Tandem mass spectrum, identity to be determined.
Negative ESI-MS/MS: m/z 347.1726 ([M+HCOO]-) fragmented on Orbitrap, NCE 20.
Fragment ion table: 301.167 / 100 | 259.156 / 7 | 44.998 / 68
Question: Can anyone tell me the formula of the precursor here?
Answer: C17H23N4O4-
Question: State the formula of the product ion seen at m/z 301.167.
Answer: C16H21N4O2-
Question: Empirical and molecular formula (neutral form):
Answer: C16H22N4O2
Question: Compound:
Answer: 1-acetyl-N-[1-(pyridin-2-yl)azetidin-3-yl]piperidine-4-carboxamide
Question: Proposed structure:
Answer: CC(=O)N1CCC(C(=O)NC2CN(c3ccccn3)C2)CC1
